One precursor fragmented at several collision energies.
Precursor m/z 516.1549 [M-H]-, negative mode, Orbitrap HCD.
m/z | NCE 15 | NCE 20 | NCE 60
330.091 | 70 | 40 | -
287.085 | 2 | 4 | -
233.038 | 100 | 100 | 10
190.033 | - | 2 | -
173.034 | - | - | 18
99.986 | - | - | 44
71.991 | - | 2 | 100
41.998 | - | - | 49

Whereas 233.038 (C11H9N2O2S-) is the most intense fragment under gentle conditions, 71.991 (C2H2NS-) prevails under harsh ones.
{"formula": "C23H27N5O7S", "class": "Carboxylic acids and derivatives / Amino acids, peptides, and analogues", "name": "piperacillin", "smiles": "CCN1CCN(C(=O)NC(C(=O)NC2C(=O)N3C2SC(C)(C)C3C(=O)O)c2ccccc2)C(=O)C1=O"}
